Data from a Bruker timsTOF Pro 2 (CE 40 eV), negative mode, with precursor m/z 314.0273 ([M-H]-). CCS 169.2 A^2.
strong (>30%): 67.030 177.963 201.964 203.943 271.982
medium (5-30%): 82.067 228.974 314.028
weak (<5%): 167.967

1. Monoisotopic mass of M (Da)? 315.0341
2. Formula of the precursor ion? C13H11Cl2FN3O-
3. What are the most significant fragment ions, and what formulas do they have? 271.982 C10H5Cl2FN3O-, 203.943 C7HCl2FNO-, 177.963 C6H3Cl2FN-, 67.030 C3H3N2-
4. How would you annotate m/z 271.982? C10H5Cl2FN3O-
5. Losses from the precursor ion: C3H6 (propene) to 271.982
6. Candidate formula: C13H12Cl2FN3O
7. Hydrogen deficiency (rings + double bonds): 8
8. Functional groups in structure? amide, benzene ring, pyrazole, aryl fluoride, aryl chloride
9. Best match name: N-(3,5-dichloro-4-fluorophenyl)-1-(propan-2-yl)-1H-pyrazole-5-carboxamide
10. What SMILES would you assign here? CC(C)n1nccc1C(=O)Nc1cc(Cl)c(F)c(Cl)c1
